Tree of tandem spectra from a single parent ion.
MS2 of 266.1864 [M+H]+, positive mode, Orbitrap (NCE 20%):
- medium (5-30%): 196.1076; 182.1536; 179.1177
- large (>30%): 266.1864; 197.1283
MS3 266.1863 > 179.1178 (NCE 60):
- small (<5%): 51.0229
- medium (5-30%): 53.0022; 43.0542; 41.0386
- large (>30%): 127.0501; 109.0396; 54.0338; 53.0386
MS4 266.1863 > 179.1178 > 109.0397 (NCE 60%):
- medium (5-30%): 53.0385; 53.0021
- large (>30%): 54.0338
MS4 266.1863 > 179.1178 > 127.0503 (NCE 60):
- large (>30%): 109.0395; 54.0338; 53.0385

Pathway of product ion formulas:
C14H24N3O2+ -(C4H9NO)-> C10H15N2O+ -(C5H10)-> C5H5N2O+
Q: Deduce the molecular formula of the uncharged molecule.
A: C14H23N3O2
Q: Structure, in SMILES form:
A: CCC(CC)n1nc(C(=O)N2CC(C)(O)C2)cc1C
